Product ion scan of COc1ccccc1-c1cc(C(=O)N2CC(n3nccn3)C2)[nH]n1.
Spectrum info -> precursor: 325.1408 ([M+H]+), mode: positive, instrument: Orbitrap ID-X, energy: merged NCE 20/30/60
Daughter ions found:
S (>30%): 201.0657 [C11H9N2O2+],219.0763,325.1405 [C16H17N6O2+]
M (5-30%): 115.0540,130.0412,133.0646,204.0529
W (<5%): 145.0645
